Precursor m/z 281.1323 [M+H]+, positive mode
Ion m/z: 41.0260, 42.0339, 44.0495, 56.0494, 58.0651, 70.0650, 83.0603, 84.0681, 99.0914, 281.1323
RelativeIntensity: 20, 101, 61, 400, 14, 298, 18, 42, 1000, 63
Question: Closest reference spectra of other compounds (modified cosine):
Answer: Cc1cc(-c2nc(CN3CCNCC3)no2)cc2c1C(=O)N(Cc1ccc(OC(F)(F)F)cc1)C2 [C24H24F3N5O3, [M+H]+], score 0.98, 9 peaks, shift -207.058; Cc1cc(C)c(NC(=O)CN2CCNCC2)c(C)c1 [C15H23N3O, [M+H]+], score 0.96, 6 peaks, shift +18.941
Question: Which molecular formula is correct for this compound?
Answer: C12H14F2N6
Question: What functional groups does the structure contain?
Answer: secondary amine, tertiary amine, benzene ring, piperazine, aryl fluoride
Question: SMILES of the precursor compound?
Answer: Fc1ccc(-n2nnnc2CN2CCNCC2)cc1F
Question: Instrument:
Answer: Orbitrap ID-X, MSn scans merged into one pseudo-MS2
Question: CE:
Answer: merged NCE 15/20/40/60
